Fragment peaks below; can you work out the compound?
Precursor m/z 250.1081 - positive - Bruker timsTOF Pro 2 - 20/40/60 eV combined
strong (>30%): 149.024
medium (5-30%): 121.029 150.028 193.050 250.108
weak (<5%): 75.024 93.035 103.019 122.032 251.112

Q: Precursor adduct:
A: [M+H]+
Q: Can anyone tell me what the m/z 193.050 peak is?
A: C10H9O4+
Q: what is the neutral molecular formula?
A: C13H15NO4
Q: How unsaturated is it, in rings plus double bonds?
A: 7
Q: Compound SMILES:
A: CC1CN(C(=O)c2ccc(C(=O)O)cc2)CCO1
